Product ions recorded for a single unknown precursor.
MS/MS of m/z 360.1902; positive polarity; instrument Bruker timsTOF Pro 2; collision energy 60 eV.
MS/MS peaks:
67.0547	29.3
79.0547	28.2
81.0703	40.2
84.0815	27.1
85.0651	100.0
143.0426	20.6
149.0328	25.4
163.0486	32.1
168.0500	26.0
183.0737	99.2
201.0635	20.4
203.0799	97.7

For [M+H]+ the neutral molecule weighs 360.1902 - 1.0073 = 359.1829.
49 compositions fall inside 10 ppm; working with C17H24F3N3O2 (+2.4 ppm; RDBE 6).
Product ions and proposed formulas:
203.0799 C9H10F3N2+, loss of C8H15NO2
163.0486 C6H6F3N2+, loss of C11H19NO2
85.0651 C5H9O+, loss of C12H16F3N3O
81.0703 C6H9+, loss of C11H16F3N3O2
67.0547 C5H7+, loss of C12H18F3N3O2
These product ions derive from CN(CC1CCc2nc(C(F)(F)F)cn2C1)C(=O)CC1CCCCO1, molecular formula C17H24F3N3O2.
